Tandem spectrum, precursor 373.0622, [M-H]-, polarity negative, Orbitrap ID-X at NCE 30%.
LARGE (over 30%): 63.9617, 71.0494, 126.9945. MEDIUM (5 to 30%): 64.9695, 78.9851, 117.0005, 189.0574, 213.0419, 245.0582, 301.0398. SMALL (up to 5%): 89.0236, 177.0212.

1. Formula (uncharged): C15H19ClN2O5S
2. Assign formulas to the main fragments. 213.0419 C9H10ClN2O2-; 117.0005 C4H5O2S-; 78.9851 CH3O2S-; 71.0494 C4H7O-; 64.9695 HO2S-; 63.9617 O2S-
3. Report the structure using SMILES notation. CC(Oc1ccc(Cl)cc1)C(=O)NNC(=O)CC1CCS(=O)(=O)C1
